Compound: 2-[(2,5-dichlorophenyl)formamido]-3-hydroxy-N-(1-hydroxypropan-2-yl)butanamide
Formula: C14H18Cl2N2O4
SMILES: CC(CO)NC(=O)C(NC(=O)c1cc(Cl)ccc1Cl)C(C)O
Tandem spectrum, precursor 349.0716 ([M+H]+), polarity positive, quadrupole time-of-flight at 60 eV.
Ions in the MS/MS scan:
{76.0756, 4} = C3H10NO+,
{108.9845, 16} = C6H2Cl+,
{144.9611, 91} = C6H3Cl2+,
{172.9560, 100} = C7H3Cl2O+,
{172.9674, 14}
Collision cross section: 178.9
